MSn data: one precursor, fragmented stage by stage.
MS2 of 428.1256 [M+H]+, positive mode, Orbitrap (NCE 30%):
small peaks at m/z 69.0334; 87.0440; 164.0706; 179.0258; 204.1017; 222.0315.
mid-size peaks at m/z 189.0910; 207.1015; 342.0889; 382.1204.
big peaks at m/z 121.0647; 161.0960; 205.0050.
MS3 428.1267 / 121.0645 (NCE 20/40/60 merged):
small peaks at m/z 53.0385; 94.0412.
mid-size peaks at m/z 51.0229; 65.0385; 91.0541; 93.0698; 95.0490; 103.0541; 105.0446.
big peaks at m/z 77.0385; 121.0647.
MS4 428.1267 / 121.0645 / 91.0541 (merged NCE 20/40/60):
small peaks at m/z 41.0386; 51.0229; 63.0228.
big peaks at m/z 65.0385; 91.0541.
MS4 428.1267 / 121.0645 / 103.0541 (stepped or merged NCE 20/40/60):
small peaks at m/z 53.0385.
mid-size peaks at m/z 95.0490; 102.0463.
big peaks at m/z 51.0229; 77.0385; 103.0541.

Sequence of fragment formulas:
C23H23ClNO5+, minus C15H14ClNO4 gives C8H9O+, minus CH2O gives C7H7+
C23H23ClNO5+, minus C15H14ClNO4 gives C8H9O+, minus H2O gives C8H7+
Molecular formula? C23H22ClNO5
Enter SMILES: CC(C)(Oc1ccc(CCNC(=O)c2ccc(-c3ccc(Cl)cc3)o2)cc1)C(=O)O
Putative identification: 2-[4-(2-{[5-(4-chlorophenyl)-2-furoyl]amino}ethyl)phenoxy]-2-methylpropanoic acid
